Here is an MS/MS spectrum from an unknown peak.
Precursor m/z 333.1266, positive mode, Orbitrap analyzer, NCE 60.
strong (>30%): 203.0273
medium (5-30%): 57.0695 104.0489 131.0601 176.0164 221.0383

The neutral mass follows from [M+H]+ as 333.1266 - 1.0073 = 332.1193 Da.
Neutral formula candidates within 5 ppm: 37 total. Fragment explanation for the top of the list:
C17H20N2O3S -0.4 ppm, 100%
C11H19F3N2O6 -0.6 ppm, 93%
C8H22FN6O3PS -0.8 ppm, 93%
Note: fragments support C17H20N2O3S best. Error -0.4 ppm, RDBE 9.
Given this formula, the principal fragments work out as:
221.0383 C10H9N2O2S+, loss of C7H12O
203.0273 C10H7N2OS+, loss of C7H14O2
176.0164 C9H6NOS+, loss of C8H15NO2
57.0695 C4H9+, loss of C13H12N2O3S; butyl cation
Pieces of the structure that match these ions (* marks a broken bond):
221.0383 *Nc1nc(-c2ccccc2)c(C(=O)O*)s1
57.0695 *CCCC
ID: CCCCC(=O)Nc1nc(-c2ccccc2)c(C(=O)OCC)s1  FORMULA: C17H20N2O3S
